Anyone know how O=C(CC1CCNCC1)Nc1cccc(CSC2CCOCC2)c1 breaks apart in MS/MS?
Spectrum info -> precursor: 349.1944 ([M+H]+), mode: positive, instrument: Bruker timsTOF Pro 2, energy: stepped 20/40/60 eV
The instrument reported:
strong (>30%): 82.066 [C5H8N+] 126.092 [C7H12NO+] 349.195 [C19H29N2O2S+]
medium (5-30%): 83.050 [C5H7O+]
weak (<5%): 80.050 [C5H6N+] 106.065 [C7H8N+] 108.081 [C7H10N+]
CCS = 179.5
